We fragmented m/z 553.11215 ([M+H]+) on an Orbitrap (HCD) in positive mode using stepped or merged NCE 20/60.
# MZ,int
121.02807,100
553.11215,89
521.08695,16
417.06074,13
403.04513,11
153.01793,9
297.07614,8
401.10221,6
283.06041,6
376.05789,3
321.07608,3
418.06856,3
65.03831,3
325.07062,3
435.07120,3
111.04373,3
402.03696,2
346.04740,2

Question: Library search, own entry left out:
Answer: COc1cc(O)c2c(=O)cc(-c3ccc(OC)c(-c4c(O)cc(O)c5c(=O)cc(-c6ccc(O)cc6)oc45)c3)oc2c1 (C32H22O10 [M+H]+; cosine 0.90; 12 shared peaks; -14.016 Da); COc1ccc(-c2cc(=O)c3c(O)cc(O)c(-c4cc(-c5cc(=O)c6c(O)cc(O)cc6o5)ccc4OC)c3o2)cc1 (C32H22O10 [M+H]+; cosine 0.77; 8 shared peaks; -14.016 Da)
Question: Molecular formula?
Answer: C31H20O10
Question: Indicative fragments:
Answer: 153.01793 = flavonoid A-ring RDA ion (1,3A+)
Question: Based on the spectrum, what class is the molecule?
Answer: Phenylpropanoids and polyketides > Flavonoids
Question: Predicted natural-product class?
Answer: Shikimates and Phenylpropanoids / Flavonoids / Flavones
Question: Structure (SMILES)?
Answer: c1(-c2cc(-c3cc(=O)c4c(O)cc(O)cc4o3)ccc2OC)c(O)cc(O)c2c(=O)cc(-c3ccc(O)cc3)oc12
Question: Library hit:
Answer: Bilobetin
Question: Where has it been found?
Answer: Ginkgo biloba, Taxus baccata, Selaginella willdenowii and others
